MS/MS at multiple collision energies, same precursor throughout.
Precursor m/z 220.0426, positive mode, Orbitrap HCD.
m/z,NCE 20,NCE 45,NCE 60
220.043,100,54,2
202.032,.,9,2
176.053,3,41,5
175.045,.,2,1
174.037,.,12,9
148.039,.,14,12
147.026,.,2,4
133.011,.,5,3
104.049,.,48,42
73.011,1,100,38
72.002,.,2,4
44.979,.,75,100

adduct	[M+H]+
fragments	176.053 C10H10NS+; 174.037 C10H8NS+
formula	C11H9NO2S
smiles	Cc1csc(-c2ccc(C(=O)O)cc2)n1
